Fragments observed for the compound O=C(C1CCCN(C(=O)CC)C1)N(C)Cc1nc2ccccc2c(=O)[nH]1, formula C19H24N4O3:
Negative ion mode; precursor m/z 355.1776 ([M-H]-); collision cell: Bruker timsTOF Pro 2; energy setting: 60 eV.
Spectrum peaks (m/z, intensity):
faint (<5%): [116.0377 [C7H4N2-], 118.0293 [C7H4NO-], 157.0399 [C9H5N2O-]]
moderate (5-30%): [159.0565 [C9H7N2O-], 186.0669 [C10H8N3O-]]
intense (>30%): [145.0409 [C8H5N2O-], 158.0486 [C9H6N2O-], 188.0834 [C10H10N3O-]]
